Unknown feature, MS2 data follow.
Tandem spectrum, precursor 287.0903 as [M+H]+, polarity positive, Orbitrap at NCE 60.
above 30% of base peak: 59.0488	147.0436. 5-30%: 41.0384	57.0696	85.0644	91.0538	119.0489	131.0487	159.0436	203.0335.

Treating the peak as [M+H]+ leaves a neutral of 287.0903 - 1.0073 = 286.0830 Da.
Within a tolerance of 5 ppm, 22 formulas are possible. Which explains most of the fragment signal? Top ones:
C10H15N4O4P -0.2 ppm, 100%
C9H11FN6O4 +1.5 ppm, 100%
C14H16F2O2S -3.1 ppm, 100%
C16H14O5 -3.8 ppm, 100%
C7H16FN4O5P -4.2 ppm, 96%
Result: C16H14O5 (-3.8 ppm, RDBE 10). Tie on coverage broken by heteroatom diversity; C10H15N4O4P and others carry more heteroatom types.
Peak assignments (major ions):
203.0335 C11H7O4+, loss of C5H8O
159.0436 C10H7O2+, loss of C6H8O3
59.0488 C3H7O+, loss of C13H8O4
57.0696 C4H9+, loss of C12H6O5; butyl cation
41.0384 C3H5+, loss of C13H10O5
Portions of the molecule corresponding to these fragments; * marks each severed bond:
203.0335 *Oc1c2ccoc2cc2oc(=O)ccc12
59.0488 *OC(*)(C)C
The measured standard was (+)-Oxypeucedanin (C16H14O5), SMILES c1coc2cc3oc(=O)ccc3c(OCC3OC3(C)C)c12.
